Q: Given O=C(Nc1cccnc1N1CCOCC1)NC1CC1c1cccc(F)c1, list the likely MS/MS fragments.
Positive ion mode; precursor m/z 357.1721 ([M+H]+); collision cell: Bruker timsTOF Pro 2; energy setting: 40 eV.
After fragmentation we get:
Peak|m/z (Th)|relative abundance|Ion
1|120.0565|28|
2|134.0719|18|
3|135.0674|24|
4|136.0877|58|
5|162.0670|99|
6|178.0985|7|
7|180.1139|100|
8|206.0932|84|C10H12N3O2+
